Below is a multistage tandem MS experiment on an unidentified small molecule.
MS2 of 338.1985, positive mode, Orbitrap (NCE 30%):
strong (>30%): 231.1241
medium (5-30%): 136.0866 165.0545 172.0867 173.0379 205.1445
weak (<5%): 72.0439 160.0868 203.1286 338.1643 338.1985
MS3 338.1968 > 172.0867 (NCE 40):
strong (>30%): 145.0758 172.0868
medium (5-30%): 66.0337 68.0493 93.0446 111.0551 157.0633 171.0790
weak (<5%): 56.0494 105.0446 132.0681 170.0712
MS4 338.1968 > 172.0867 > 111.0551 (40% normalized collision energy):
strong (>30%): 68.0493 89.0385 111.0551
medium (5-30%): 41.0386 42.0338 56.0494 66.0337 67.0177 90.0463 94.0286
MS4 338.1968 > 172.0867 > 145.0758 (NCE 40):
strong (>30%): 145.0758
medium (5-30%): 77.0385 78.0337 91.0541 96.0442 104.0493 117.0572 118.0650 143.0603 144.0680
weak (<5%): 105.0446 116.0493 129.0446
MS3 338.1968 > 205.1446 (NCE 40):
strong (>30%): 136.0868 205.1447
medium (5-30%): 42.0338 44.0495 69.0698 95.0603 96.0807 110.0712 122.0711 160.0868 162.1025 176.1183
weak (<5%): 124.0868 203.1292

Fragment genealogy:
C19H24N5O+ -(C9H14N2O)-> C10H10N3+ -(CHN)-> C9H9N2+
C19H24N5O+ -(C8H7NO)-> C11H17N4+
Note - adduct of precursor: [M+H]+
Give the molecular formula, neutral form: C19H23N5O
Compound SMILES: Cc1ccnc(N2CC3CN(C(=O)Nc4ccccc4C)CC3C2)n1
Name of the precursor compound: N-(2-methylphenyl)-5-(4-methylpyrimidin-2-yl)-octahydropyrrolo[3,4-c]pyrrole-2-carboxamide
